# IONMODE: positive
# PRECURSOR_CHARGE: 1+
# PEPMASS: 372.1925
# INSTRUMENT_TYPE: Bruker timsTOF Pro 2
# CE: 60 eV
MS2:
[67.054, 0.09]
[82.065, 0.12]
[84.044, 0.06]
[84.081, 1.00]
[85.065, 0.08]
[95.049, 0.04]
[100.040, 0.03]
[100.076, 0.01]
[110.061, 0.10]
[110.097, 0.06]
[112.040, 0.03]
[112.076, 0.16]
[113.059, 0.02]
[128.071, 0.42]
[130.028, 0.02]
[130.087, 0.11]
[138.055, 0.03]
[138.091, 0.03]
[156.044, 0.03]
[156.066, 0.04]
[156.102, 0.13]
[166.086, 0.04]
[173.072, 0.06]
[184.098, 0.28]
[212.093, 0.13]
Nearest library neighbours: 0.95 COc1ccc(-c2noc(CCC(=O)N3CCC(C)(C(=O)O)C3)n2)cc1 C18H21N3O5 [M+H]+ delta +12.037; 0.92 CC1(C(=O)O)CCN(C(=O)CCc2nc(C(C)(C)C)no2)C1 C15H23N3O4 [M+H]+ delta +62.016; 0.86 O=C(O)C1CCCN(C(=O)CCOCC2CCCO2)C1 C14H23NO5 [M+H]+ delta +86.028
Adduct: [M+H]+
What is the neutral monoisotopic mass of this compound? 371.1845
Formula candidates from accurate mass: C20H25N3O4 (+1.9 ppm), C14H26N7O3P (+4.7 ppm), C15H31F2N3OS2 (-6.6 ppm); 60 CHNOPSFCl formulas within 10 ppm
Deduce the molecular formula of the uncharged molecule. C20H25N3O4
Which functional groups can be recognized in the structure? carboxylic acid; amide; benzene ring; pyrrolidine
Proper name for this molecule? 3-methyl-1-(3-{3-[4-(propan-2-yl)phenyl]-1,2,4-oxadiazol-5-yl}propanoyl)pyrrolidine-3-carboxylic acid
Annotation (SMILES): CC(C)c1ccc(-c2noc(CCC(=O)N3CCC(C)(C(=O)O)C3)n2)cc1
